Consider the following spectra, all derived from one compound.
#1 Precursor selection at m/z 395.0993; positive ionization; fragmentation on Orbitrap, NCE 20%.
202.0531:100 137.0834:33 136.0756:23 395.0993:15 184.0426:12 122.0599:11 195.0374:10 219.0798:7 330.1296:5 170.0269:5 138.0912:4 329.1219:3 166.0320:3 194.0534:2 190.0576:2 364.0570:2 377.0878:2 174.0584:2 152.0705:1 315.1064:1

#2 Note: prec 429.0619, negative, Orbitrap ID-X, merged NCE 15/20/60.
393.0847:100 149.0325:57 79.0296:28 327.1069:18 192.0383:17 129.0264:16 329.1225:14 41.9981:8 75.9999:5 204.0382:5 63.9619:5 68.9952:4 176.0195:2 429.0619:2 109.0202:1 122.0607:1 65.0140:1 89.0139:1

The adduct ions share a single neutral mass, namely 394.0920 from 395.0993 as [M+H]+; 394.0925 from 429.0619 as [M+Cl]-.
1. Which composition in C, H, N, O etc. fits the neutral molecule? C14H17F3N4O4S
2. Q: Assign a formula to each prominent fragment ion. from the [M+H]+ precursor, 219.0798 C8H15N2O3S+; 202.0531 C8H12NO3S+; 184.0426 C8H10NO2S+; 136.0756 C8H10NO+; 122.0599 C7H8NO+
3. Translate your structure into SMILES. CNC(=O)C1CCS(=O)(=O)C12CN(C(=O)c1n[nH]c(C(F)(F)F)c1C)C2
